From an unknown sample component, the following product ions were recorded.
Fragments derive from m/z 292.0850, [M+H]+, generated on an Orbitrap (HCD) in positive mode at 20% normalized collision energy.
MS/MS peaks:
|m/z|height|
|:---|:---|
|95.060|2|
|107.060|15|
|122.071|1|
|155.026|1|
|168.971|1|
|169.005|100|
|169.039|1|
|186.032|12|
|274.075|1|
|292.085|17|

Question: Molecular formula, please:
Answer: C14H14ClN3O2
Question: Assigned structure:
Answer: COc1cc(Cl)ccc1C(=O)N1CCc2nc[nH]c2C1
Question: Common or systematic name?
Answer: 5-(4-CHLORO-2-METHOXYBENZOYL)-4,5,6,7-TETRAHYDRO-1H-IMIDAZO[4,5-C]PYRIDINE
